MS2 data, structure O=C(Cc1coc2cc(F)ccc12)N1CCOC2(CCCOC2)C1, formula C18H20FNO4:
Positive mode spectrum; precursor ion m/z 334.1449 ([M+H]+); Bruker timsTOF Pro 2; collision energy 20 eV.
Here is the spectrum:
74.0601 [0.02] [C3H8NO+]
97.0650 [1.00] [C6H9O+]
158.1180 [0.04] [C8H16NO2+]
189.0354 [0.03] [C11H6FO2+]
232.0777 [0.03] [C13H11FNO2+]
238.0873 [0.03] [C12H13FNO3+]
250.0875 [0.14] [C13H13FNO3+]
334.1454 [0.72] [C18H21FNO4+]
